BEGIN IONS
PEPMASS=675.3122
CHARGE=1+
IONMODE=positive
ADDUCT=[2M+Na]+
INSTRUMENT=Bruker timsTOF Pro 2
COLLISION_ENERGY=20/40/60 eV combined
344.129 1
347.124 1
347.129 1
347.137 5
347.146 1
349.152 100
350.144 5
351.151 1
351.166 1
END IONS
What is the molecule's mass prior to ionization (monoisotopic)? 326.1630
Identify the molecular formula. C19H22N2O3
Identify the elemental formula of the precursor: C38H44N4NaO6+
Fragmentation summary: 349.152 C19H22N2NaO3+
